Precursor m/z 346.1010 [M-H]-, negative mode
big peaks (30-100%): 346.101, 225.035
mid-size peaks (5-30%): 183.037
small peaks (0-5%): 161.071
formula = C17H15F2N3O3
groups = methoxy; benzene ring
smiles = COc1cccc(CNc2nnc(-c3cccc(OC(F)F)c3)o2)c1
instrument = Bruker timsTOF Pro 2
collision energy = 20 eV
ccs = 186.5
